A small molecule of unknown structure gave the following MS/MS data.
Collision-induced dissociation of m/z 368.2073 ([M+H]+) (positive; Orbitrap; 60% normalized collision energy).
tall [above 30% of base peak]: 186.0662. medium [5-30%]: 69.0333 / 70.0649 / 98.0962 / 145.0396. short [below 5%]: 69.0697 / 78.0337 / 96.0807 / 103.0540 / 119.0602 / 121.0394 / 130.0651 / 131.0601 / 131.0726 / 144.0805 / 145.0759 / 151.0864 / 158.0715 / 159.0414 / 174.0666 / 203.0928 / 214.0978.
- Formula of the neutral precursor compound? C20H25N5O2
- Any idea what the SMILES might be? c1cnccc1-n1ncc(C(=O)NC2CCN(C(=O)C3CC3)CC2C)c1C
